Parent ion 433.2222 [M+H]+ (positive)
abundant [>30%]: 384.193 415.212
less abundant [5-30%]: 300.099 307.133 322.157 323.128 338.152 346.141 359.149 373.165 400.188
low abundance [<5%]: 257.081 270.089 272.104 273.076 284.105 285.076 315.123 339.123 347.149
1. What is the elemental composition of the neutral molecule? C24H32O7
2. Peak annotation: 415.212 C24H31O6+; 384.193 C23H28O5+; 359.149 C20H23O6+; 346.141 C19H22O6+; 323.128 C20H19O4+
3. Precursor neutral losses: H2O (water) to 415.212
4. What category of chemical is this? Hydrolyzable tannins
5. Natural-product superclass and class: Shikimates and Phenylpropanoids / Lignans
6. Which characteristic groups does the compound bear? alcohol, methoxy, benzene ring
7. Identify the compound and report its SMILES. COc1cc2c(c(OC)c1OC)-c1c(cc(OC)c(OC)c1OC)CC(C)(O)C(C)C2
8. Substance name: Schisandrin
9. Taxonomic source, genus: Schisandra
10. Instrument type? Orbitrap ID-X
11. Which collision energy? merged NCE 15/20/60
